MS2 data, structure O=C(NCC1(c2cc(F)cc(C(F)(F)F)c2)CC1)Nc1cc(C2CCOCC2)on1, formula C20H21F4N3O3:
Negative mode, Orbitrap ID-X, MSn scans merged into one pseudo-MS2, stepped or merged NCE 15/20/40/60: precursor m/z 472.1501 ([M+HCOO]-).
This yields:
{"peaks": [[40.019,2],[41.998,3],[152.072,29],[166.075,2],[167.082,100],[209.081,44],[210.088,6],[426.145,53]]}
